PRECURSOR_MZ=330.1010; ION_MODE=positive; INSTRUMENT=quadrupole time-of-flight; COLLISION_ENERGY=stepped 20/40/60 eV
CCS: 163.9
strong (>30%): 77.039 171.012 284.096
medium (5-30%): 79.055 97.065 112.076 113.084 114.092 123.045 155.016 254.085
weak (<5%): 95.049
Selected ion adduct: [M+H]+. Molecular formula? C14H19NO6S. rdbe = 6. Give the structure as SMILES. COc1ccccc1S(=O)(=O)NC(C(=O)O)C1CCOCC1. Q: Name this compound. 2-(2-methoxybenzenesulfonamido)-2-(oxan-4-yl)acetic acid.
